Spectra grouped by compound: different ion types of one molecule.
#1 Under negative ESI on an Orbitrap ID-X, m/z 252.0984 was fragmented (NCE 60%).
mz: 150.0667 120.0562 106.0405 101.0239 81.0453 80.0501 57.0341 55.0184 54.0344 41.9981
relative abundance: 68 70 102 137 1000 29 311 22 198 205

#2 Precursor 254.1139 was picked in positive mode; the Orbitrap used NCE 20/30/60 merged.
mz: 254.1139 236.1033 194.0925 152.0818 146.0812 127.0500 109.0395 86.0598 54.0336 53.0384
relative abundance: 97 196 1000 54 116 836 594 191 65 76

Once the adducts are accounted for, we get 253.1057 from 252.0984 as [M-H]-; 253.1066 from 254.1139 as [M+H]+.
Question: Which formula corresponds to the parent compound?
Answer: C11H15N3O4
Question: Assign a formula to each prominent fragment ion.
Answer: from the [M-H]- precursor, 101.0239 C4H5O3-, 81.0453 C4H5N2-, 57.0341 C3H5O-, 54.0344 C3H4N-, 41.9981 CNO-
Question: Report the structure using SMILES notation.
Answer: Cc1cn[nH]c1C(=O)N1CCOCC1CC(=O)O
